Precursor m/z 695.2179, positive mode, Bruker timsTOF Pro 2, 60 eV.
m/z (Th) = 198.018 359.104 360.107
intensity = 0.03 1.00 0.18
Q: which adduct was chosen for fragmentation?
[2M+Na]+
What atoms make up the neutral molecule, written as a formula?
C16H20N2O4S
Does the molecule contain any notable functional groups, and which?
carboxylic acid; amide; thioether; benzene ring
Which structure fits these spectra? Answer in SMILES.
CC(=O)N1CSCC1C(=O)NCC(Cc1ccccc1)C(=O)O
